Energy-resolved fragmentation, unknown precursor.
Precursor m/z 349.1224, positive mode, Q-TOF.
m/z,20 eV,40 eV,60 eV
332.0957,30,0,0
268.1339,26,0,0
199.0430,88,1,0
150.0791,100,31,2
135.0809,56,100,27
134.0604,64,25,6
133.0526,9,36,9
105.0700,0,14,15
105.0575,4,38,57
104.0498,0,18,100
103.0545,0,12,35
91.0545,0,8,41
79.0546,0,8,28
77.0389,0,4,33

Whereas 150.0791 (C8H10N2O+) is the most intense fragment under gentle conditions, 104.0498 (C7H6N+) prevails under harsh ones.
- What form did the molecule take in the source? [M+H]+
- Identify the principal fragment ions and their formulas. 332.0957 C17H18NO4S+; 199.0430 C9H11O3S+; 150.0791 C8H10N2O+; 135.0809 C9H11O+; 134.0604 C8H8NO+; 133.0526 C8H7NO+; 105.0700 C8H9+; 105.0575 C7H7N+
- So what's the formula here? C17H20N2O4S
- Annotated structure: COc1cc(C)c(S(=O)(=O)N(C)c2ccccc2C(N)=O)c(C)c1
